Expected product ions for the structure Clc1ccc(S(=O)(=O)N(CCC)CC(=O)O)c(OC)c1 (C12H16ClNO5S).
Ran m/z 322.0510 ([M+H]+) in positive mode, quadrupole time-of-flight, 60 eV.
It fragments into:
minor (<5%): m/z 84.984; 139.006
intermediate (5-30%): m/z 74.016 [C6H2+]; 75.023 [C6H3+]; 77.039 [C6H5+]; 93.034 [C6H5O+]; 94.042; 97.992; 129.011 [C6H6ClO+]
dominant (>30%): m/z 111.000 [C6H4Cl+]; 125.987
Ion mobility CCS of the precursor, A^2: 163.5
